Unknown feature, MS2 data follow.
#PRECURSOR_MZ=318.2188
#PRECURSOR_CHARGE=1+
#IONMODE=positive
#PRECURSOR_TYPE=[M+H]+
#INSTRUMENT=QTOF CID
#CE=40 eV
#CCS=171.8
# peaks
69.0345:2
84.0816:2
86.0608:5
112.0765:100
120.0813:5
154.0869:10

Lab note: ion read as [M+H]+, so M = 318.2188 - 1.0073 = 317.2115 Da.
13 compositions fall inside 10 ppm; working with C18H27N3O2 (+3.8 ppm; RDBE 7).
Main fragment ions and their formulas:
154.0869 C8H12NO2+, loss of C10H16N2
120.0813 C8H10N+, loss of C10H18N2O2
112.0765 C6H10NO+, loss of C12H18N2O
86.0608 C4H8NO+, loss of C14H20N2O
Explained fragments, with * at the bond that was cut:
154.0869 *C(=O)CC(C)N1CCCC1=O
120.0813 *CCc1ccc(N*)cc1
112.0765 *C(C)N1CCCC1=O
86.0608 *N1CCCC1=O
The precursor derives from N-{4-[2-(dimethylamino)ethyl]phenyl}-3-(2-oxopyrrolidin-1-yl)butanamide (C18H27N3O2), SMILES CC(CC(=O)Nc1ccc(CCN(C)C)cc1)N1CCCC1=O.
